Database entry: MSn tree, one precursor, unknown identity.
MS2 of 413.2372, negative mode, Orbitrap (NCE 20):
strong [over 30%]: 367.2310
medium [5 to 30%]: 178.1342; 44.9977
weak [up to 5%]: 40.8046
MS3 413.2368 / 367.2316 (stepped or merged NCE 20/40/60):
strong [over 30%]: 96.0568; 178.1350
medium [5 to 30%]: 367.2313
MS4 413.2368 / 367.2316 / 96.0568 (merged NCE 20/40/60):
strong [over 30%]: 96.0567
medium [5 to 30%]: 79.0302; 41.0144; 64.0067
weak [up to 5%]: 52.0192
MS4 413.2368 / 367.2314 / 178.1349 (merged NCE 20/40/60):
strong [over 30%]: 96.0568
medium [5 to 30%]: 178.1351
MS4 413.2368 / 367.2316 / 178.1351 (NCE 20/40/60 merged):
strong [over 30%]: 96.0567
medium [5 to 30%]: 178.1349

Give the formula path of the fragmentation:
C20H31F2N4O3-, minus CH2O2 gives C19H29F2N4O-, minus C15H23F2NO gives C4H6N3-
C20H31F2N4O3-, minus CH2O2 gives C19H29F2N4O-, minus C9H13F2NO gives C10H16N3-
C20H31F2N4O3-, minus CH2O2 gives C19H29F2N4O-, minus C9H13F2NO gives C10H16N3-
Adduct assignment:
[M+HCOO]-
Chemical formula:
C19H30F2N4O
Putative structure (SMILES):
Cc1cn(C2CCCCC2)nc1NC(=O)NC(C)C1CCC(F)(F)CC1
